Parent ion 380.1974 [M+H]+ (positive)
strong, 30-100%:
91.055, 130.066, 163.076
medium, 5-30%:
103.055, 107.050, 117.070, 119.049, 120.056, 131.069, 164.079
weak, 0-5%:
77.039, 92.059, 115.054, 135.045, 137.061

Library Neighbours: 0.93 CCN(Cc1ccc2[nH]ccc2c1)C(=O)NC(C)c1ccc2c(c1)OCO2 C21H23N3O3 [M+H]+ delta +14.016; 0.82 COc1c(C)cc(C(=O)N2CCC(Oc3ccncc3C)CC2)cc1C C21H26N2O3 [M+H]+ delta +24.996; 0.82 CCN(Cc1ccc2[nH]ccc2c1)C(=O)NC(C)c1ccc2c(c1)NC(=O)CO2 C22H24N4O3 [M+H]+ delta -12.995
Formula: C22H25N3O3
Fragments: 163.076 C10H11O2+, 130.066 C9H8N+, 91.055 C7H7+
Smiles: CCN(Cc1ccc2[nH]ccc2c1)C(=O)NC(C)c1ccc2c(c1)OCCO2
Name: 1-[1-(2,3-dihydro-1,4-benzodioxin-6-yl)ethyl]-3-ethyl-3-[(1H-indol-5-yl)methyl]urea
Instrument: Bruker timsTOF Pro 2
Collision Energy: 60 eV
Ccs: 190.8
